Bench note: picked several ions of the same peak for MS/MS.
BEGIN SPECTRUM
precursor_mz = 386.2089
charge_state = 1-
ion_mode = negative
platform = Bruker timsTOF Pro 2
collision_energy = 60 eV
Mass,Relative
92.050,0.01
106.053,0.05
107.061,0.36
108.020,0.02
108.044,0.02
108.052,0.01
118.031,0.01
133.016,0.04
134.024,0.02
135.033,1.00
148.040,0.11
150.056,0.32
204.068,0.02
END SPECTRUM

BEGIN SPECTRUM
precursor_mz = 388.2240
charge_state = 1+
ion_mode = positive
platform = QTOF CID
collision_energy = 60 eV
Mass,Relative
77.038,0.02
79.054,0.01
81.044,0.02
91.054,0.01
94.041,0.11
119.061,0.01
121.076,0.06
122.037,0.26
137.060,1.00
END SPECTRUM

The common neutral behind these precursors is 387.2162 from 386.2089 as [M-H]-, 387.2167 from 388.2240 as [M+H]+.
Neutral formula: C21H29N3O4
Note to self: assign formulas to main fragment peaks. from the [M+H]+ precursor, 137.060 C8H9O2+; 121.076 C7H9N2+
Can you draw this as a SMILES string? CCOc1ccc(CNC(=O)C2CCOC2c2ccnn2C(C)C)cc1OC
